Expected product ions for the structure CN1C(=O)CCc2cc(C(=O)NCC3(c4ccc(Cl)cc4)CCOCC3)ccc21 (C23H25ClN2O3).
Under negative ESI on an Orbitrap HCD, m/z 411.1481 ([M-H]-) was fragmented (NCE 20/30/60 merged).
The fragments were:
{"peakList": [[126.995,6],[159.081,18,"C11H11O-"],[165.048,7,"C10H10Cl-"],[193.042,72,"C11H10ClO-"],[195.058,78,"C11H12ClO-"],[411.148,100,"C23H24ClN2O3-"]]}
